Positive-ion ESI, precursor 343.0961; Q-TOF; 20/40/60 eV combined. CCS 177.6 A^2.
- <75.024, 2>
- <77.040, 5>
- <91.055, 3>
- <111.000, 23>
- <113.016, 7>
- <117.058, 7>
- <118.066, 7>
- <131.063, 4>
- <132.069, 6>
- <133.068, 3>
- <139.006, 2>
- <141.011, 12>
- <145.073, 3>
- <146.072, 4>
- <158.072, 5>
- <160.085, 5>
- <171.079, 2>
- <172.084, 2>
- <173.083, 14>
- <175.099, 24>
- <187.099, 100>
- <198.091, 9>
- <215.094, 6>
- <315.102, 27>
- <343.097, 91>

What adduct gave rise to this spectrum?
[M+H]+
Formula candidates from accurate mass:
C17H15ClN4O2 (+1.4 ppm), C17H23ClOS2 (+2.7 ppm), C9H19ClN6O4S (+3.3 ppm); 104 CHNOPSFCl formulas within 10 ppm
Formula:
C17H15ClN4O2
Sum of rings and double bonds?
12
Groups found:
amide, benzene ring, aryl chloride
Translate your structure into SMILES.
n1ncn(C)c1-c1ccccc1NC(=O)COc1ccc(Cl)cc1
